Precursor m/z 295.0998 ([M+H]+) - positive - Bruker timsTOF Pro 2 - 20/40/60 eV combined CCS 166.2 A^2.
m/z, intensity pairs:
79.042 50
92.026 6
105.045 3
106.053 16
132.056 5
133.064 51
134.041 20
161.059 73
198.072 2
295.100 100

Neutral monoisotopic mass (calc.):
294.0917
Q: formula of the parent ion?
C16H12FN4O+
Formula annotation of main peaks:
161.059 C8H7N3O+, 134.041 C8H5FN+
State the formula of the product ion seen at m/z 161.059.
C8H7N3O+
What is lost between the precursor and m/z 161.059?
C8H5FN
Empirical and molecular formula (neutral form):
C16H11FN4O
Equivalents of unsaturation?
13
Substructures:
nitrile, benzene ring, aryl fluoride
Give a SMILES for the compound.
N#Cc1cc(F)ccc1COc1cccc(-n2cncn2)c1
